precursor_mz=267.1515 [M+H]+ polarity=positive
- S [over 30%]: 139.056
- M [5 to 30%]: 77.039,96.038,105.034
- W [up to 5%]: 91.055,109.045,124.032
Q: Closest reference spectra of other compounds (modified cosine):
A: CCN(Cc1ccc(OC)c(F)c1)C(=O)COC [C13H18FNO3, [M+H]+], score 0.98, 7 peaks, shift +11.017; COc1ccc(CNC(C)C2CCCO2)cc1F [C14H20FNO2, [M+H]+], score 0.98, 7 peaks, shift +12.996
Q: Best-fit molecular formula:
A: C14H19FN2O2
Q: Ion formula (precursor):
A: C14H20FN2O2+
Q: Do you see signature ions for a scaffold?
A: 109.045 = fluorobenzyl
Q: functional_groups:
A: lactam; methoxy; secondary amine; benzene ring; aryl fluoride
Q: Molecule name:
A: 3-{[(3-fluoro-4-methoxyphenyl)methyl]amino}azepan-2-one
Q: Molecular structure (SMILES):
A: COc1ccc(CNC2CCCCNC2=O)cc1F
Q: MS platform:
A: Bruker timsTOF Pro 2
Q: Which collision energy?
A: stepped 20/40/60 eV
